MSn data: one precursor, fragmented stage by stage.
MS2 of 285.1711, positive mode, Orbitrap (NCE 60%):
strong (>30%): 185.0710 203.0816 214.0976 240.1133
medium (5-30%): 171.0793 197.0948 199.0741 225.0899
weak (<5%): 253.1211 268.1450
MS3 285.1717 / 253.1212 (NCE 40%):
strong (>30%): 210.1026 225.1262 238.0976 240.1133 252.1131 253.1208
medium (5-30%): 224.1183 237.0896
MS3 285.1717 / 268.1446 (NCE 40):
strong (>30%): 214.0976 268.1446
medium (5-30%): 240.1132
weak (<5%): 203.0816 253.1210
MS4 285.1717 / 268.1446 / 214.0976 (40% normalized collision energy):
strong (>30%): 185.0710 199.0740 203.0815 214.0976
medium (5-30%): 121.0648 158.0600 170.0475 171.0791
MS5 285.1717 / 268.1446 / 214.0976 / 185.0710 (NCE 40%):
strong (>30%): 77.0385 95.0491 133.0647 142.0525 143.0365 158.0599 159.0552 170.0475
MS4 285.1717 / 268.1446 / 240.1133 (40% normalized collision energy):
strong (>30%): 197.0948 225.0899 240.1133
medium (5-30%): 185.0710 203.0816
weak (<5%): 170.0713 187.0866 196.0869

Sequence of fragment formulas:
C16H21N4O+, minus CH6N gives C15H15N3O+
C16H21N4O+, minus H3N gives C16H18N3O+, minus C4H6 gives C12H12N3O+, minus CH3N gives C11H9N2O+
C16H21N4O+, minus H3N gives C16H18N3O+, minus C2H4 gives C14H14N3O+
{"adduct": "[M+H]+", "formula": "C16H20N4O", "smiles": "COc1ccc(-c2ccnc(N3CCC(N)CC3)n2)cc1", "name": "1-[4-(4-methoxyphenyl)pyrimidin-2-yl]piperidin-4-amine"}
